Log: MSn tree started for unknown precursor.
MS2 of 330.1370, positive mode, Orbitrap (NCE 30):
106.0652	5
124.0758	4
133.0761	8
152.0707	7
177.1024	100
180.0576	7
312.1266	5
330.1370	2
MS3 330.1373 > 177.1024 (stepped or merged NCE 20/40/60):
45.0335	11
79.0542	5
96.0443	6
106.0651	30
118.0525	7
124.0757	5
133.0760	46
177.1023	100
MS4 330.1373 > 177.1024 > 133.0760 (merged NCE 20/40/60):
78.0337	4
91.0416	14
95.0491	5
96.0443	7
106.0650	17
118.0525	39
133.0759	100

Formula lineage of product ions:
C18H21ClN3O+ -(C8H8ClN)-> C10H13N2O+ -(C2H4O)-> C8H9N2+
{"adduct": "[M+H]+", "formula": "C18H20ClN3O", "smiles": "CCc1cccnc1C(=O)N1CCNCC1c1cccc(Cl)c1"}
